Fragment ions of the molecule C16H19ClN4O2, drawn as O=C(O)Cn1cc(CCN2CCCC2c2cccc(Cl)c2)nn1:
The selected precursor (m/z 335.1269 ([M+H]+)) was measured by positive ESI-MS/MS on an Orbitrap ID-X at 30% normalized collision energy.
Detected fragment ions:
strong (>30%): 194.0732 [C11H13ClN+]
medium (5-30%): 80.0494 [C5H6N+] 82.0651 [C5H8N+] 128.0706 165.0467 [C10H10Cl+] 197.1199 232.0889 335.1270 [C16H20ClN4O2+]
weak (<5%): 97.0760 125.0154 [C7H6Cl+] 126.0549 129.0699 [C10H9+] 130.0777 [C10H10+] 177.0468 [C11H10Cl+] 220.0890 248.1077
